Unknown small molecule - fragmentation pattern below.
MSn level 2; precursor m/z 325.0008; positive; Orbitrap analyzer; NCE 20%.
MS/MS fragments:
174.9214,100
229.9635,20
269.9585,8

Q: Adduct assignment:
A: [M+H]+
Q: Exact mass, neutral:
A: 323.9932
Q: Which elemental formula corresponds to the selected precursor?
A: C13H14BrN2OS+
Q: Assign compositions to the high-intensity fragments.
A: 229.9635 C8H9BrNS+, 174.9214 C5H4BrS+
Q: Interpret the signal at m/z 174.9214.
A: C5H4BrS+
Q: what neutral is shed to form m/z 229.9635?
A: C5H5NO
Q: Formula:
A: C13H13BrN2OS
Q: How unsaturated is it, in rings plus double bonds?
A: 8
Q: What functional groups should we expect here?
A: tertiary amine, pyridine, thiophene, aryl bromide
Q: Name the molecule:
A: 4-({1-[(5-bromothiophen-2-yl)methyl]azetidin-3-yl}oxy)pyridine
Q: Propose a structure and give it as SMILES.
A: C(c1ccc(Br)s1)N1CC(Oc2ccncc2)C1
